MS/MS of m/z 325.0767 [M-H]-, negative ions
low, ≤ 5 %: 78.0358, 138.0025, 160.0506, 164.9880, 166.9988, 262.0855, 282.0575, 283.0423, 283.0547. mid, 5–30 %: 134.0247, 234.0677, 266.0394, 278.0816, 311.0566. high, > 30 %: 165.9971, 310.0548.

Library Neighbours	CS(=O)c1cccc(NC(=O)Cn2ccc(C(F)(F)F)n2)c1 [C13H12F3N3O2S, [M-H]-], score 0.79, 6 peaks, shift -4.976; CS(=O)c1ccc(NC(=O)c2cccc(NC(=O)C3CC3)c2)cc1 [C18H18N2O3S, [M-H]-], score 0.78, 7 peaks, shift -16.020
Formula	C16H14N4O2S
Name	N-(4-methanesulfinylphenyl)-4-(1H-pyrazol-1-yl)pyridine-2-carboxamide
Smiles	CS(=O)c1ccc(NC(=O)c2cc(-n3cccn3)ccn2)cc1
Instrument	Bruker timsTOF Pro 2
Collision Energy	40 eV
Ccs	183.4
